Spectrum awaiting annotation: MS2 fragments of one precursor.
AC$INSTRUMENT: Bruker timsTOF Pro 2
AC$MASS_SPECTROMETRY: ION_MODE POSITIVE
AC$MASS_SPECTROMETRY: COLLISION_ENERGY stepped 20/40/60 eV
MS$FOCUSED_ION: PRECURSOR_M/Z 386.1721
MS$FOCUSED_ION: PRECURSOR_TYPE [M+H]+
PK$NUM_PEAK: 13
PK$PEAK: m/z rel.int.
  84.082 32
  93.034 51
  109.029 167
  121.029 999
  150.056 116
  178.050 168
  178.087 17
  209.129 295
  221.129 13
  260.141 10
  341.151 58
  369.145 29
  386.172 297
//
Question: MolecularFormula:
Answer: C20H23N3O5
Question: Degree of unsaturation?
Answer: 11
Question: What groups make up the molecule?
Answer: amide, benzene ring, piperidine, furan
Question: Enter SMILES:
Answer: C(=O)(c1ccccc1OCC(N)=O)N1CCC(NC(=O)c2ccoc2C)CC1
